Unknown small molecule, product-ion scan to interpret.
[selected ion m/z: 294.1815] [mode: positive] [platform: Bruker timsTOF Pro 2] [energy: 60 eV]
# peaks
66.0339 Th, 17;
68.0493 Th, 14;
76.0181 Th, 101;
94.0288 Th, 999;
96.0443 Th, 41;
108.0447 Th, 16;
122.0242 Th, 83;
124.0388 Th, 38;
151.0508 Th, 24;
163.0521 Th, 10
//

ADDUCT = [M+H]+
FORMULA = C15H23N3O3
SMILES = c1ncc(OC(C)C)cc1C(=O)N1CC(O)C(N(C)C)C1
